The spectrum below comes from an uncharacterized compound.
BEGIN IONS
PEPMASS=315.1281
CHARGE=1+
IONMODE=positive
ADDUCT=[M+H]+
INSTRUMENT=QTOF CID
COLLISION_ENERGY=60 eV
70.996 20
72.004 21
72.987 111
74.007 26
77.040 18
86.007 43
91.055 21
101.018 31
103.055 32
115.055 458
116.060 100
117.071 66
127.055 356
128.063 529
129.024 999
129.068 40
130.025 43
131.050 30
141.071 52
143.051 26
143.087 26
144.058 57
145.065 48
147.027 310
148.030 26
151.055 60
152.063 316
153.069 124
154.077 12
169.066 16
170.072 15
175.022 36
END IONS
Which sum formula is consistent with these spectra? C16H18N4OS. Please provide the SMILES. c1cccc2c(OCCSc3nnnn3C(C)C)cccc12.
